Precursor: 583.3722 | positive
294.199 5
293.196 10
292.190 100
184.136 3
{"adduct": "[2M+H]+", "formula": "C17H25NO3", "precursor_ion": "C34H51N2O6+", "groups": "amide, methoxy, benzene ring, pyrrolidine", "smiles": "COCC1(C)CCN(C(=O)CCOc2cccc(C)c2)C1", "name": "1-[3-(methoxymethyl)-3-methylpyrrolidin-1-yl]-3-(3-methylphenoxy)propan-1-one", "instrument": "Bruker timsTOF Pro 2", "collision_energy": "40 eV", "ccs": "240.3"}
